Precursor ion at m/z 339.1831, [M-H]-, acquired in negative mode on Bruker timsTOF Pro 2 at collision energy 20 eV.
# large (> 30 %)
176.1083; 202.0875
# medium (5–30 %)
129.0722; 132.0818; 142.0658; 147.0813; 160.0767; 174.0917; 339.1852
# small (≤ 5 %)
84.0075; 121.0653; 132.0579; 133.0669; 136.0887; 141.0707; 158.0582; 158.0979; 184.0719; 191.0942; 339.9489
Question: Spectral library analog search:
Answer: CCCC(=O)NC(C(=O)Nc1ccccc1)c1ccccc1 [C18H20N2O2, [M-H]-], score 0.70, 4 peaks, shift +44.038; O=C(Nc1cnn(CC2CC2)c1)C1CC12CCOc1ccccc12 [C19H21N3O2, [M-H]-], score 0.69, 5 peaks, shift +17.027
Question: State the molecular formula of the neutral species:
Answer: C19H24N4O2
Question: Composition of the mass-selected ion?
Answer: C19H23N4O2-
Question: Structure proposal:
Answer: Cn1cc(NC(=O)NCC2(c3ccccc3)CC(O)C2)c(C2CC2)n1
